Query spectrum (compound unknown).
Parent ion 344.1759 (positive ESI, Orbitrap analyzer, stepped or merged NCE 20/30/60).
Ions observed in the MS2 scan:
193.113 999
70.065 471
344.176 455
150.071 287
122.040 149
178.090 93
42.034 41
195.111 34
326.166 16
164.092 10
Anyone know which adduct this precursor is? [M+H]+. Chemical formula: C19H22FN3O2. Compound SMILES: Cc1ccc(O)c(NC(=O)CN2CCN(c3ccc(F)cc3)CC2)c1.
